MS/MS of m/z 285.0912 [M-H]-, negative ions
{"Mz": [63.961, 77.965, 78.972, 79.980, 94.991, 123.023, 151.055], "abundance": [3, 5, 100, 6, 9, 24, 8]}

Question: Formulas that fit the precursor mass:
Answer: C12H18N2O4S (-0.9 ppm), C10H20FO6P (+1.1 ppm), C20H14O2 (-3.2 ppm); 43 CHNOPSFCl formulas within 10 ppm
Question: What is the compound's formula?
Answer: C12H18N2O4S
Question: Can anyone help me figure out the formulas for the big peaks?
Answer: 151.055 C4H11N2O2S-, 123.023 C2H7N2O2S-, 79.980 H2NO2S-, 78.972 HNO2S-, 77.965 NO2S-
Question: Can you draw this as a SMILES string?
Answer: CCN(CC)S(=O)(=O)NCc1ccc(C(=O)O)cc1
Question: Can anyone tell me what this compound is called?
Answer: 4-{[(diethylsulfamoyl)amino]methyl}benzoic acid
Question: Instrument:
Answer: Bruker timsTOF Pro 2
Question: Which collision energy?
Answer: 60 eV
Question: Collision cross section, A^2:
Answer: 191.3
